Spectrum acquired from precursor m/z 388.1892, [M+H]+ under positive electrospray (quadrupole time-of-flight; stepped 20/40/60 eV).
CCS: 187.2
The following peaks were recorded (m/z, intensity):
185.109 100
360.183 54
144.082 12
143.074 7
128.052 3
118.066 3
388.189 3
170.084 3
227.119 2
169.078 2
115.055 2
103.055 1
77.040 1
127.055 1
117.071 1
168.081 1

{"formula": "C21H21N7O", "smiles": "n1(-c2ccccc2)nc(C)c(CCC(=O)Nc2cccc(-n3cnnn3)c2)c1C", "name": "3-(3,5-dimethyl-1-phenyl-1H-pyrazol-4-yl)-N-[3-(1H-1,2,3,4-tetrazol-1-yl)phenyl]propanamide"}
